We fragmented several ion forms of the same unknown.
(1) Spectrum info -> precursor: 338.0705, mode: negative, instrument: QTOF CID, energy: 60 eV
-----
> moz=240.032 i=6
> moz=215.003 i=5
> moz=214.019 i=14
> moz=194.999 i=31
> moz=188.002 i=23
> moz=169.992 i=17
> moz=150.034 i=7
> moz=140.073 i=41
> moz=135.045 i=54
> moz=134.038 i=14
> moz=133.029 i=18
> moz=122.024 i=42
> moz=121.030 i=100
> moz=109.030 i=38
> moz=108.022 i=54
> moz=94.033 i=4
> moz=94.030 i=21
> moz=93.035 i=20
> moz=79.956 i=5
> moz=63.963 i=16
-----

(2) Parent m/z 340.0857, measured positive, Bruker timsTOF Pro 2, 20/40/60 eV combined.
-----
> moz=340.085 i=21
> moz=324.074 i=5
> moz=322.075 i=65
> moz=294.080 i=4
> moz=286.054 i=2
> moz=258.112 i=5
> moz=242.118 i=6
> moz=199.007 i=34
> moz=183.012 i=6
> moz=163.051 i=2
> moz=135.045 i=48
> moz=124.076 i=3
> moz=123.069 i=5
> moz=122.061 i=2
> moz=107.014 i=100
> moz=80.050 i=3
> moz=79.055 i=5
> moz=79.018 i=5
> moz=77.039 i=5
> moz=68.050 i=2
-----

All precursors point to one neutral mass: 339.0778 from 338.0705 as [M-H]-, 339.0784 from 340.0857 as [M+H]+.
What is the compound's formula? C15H17NO6S. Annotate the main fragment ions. from the [M+H]+ precursor, 322.075 C15H16NO5S+, 199.007 C8H7O4S+, 183.012 C8H7O3S+, 135.045 C8H7O2+, 107.014 C6H3O2+. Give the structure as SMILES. O=C(O)C1CC2CCC1N2S(=O)(=O)c1cccc2c1OCCO2.
